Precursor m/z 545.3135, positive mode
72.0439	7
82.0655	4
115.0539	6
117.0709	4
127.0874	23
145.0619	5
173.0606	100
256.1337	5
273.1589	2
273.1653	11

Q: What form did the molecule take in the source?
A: [2M+H]+
Q: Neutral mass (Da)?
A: 272.1525
Q: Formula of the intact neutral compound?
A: C16H20N2O2
Q: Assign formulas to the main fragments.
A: 256.1337 C16H18NO2+; 173.0606 C11H9O2+; 127.0874 C6H11N2O+; 115.0539 C9H7+; 72.0439 C3H6NO+
Q: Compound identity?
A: 1-[1-(3,7-dimethyl-1-benzofuran-2-carbonyl)pyrrolidin-3-yl]methanamine
Q: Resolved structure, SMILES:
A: N1(C(=O)c2oc3c(C)cccc3c2C)CCC(CN)C1
Q: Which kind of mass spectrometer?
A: Bruker timsTOF Pro 2
Q: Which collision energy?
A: 60 eV
Q: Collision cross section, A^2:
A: 227.6
